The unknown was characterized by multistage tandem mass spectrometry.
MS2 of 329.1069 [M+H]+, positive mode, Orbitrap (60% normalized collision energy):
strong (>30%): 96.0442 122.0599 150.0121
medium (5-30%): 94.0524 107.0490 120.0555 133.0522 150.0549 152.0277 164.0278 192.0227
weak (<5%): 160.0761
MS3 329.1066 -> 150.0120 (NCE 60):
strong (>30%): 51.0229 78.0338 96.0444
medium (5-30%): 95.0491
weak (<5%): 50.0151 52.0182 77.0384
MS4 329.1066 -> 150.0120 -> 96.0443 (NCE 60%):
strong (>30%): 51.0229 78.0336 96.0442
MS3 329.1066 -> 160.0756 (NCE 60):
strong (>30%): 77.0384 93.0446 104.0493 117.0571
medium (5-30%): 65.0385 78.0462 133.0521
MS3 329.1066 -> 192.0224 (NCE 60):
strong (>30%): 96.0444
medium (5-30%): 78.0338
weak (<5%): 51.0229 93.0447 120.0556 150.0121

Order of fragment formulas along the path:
C16H17N4O2S+ -(C10H13NO2)-> C6H4N3S+
C16H17N4O2S+ -(C6H7N3OS)-> C10H10NO+
C16H17N4O2S+ -(C8H11NO)-> C8H6N3OS+
Q: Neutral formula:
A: C16H16N4O2S
Q: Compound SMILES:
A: CCOc1ccc(NC(=O)CSc2nnc3ccccn23)cc1
Q: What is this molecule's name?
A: N-(4-ethoxyphenyl)-2-([1,2,4]triazolo[4,3-a]pyridin-3-ylsulfanyl)acetamide
